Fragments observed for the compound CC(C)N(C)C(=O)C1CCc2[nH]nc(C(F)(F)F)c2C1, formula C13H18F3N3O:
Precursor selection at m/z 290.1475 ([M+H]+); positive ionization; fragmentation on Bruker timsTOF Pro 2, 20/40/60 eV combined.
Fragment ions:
Product m/z|Abundance (%)|annotation
132.0807|13|
143.0420|22|C6H5F2N2+
160.0875|39|
169.0577|100|C8H7F2N2+
171.0730|17|C8H9F2N2+
180.0935|18|
189.0642|11|C8H8F3N2+
208.0885|21|C10H11FN3O+
270.1417|73|C13H18F2N3O+
290.1478|86|C13H19F3N3O+
Ion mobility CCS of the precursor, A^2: 161.8
